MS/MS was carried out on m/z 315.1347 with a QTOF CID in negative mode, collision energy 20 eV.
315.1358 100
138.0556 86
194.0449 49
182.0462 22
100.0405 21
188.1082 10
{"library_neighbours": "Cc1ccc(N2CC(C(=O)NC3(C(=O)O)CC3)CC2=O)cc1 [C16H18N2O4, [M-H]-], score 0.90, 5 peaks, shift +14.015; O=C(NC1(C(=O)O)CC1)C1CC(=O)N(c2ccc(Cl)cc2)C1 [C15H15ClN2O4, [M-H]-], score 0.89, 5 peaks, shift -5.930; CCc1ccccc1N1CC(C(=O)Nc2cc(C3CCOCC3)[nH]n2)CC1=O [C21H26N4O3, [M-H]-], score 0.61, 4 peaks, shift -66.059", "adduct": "[M-H]-", "candidate_formulas": "C9H24N4O6S (+1.0 ppm), C17H20N2O4 (-1.0 ppm), C10H25FN4O2S2 (+5.3 ppm), C15H25O5P (-6.3 ppm); 46 CHNOPSFCl formulas within 10 ppm", "formula": "C17H20N2O4", "fragments": "194.0449 C9H8NO4-; 188.1082 C12H14NO-; 182.0462 C8H8NO4-; 138.0556 C7H8NO2-; 100.0405 C4H6NO2-", "smiles": "CCc1ccccc1N1CC(C(=O)NC2(C(=O)O)CC2)CC1=O"}
